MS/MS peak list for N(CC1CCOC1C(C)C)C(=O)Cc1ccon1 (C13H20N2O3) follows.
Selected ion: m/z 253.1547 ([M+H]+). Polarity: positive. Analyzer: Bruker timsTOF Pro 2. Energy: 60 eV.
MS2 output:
65.0388 [9](C5H5+) 67.0543 [29](C5H7+) 69.0706 [4](C5H9+) 77.0389 [17](C6H5+) 79.0544 [56](C6H7+) 80.0634 [2](C6H8+) 81.0702 [35](C6H9+) 82.0289 [100](C4H4NO+) 82.0650 [5](C5H8N+) 91.0546 [9](C7H7+) 110.0238 [71](C5H4NO2+) 126.1290 [3](C8H16N+)
CCS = 156.6
